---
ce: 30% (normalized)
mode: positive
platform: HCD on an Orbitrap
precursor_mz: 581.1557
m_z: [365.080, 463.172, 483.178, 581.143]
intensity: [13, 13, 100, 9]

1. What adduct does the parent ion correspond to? [M+H]+
2. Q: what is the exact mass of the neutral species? 580.1483
3. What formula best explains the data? C23H26FN6O9P
4. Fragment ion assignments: 483.178 C23H24FN6O5+; 463.172 C23H23N6O5+
5. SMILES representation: COc1cc(Nc2ncc(F)c(Nc3ccc4c(n3)N(COP(=O)(O)O)C(=O)C(C)(C)O4)n2)cc(OC)c1OC
6. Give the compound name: Fostamatinib
